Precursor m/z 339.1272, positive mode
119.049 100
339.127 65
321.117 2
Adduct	[M+H]+
Neutral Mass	338.1201
Formula	C18H18N4OS
Fragments	119.049 C8H7O+
Smiles	Cc1ccccc1C(=O)NNc1ncnc2sc3c(c12)CCCC3
Instrument	Orbitrap ID-X
Collision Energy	NCE 20
